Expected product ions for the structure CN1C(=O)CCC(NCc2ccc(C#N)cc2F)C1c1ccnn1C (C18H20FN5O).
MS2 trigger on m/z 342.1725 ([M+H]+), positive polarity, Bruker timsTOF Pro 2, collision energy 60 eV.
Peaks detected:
150.1030	8
148.0876	13
134.0715	3
134.0407	100
133.0764	6
123.0794	3
122.0732	3
121.0765	4
109.0767	4
109.0455	6
108.0246	4
107.0607	5
107.0295	37
106.0656	4
95.0606	9
